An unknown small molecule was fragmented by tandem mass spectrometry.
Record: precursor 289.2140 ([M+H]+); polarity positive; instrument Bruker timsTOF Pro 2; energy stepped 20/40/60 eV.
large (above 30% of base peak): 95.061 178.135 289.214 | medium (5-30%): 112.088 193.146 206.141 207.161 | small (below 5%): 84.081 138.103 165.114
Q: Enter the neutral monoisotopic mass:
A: 288.2062
Q: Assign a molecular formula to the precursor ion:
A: C15H25N6+
Q: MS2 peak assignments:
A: 207.161 C11H19N4+; 193.146 C10H17N4+; 178.135 C10H16N3+; 112.088 C5H10N3+; 95.061 C5H7N2+
Q: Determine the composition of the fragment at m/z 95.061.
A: C5H7N2+
Q: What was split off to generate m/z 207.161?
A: C4H6N2
Q: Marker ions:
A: 84.081 = tetrahydropyridinium (piperidine type)
Q: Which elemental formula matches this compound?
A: C15H24N6
Q: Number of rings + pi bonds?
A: 7
Q: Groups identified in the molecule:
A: tertiary amine; piperidine; pyrazole
Q: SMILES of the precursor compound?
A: c1(CN2CCCCC2c2n[nH]c(C(C)C)n2)ccnn1C
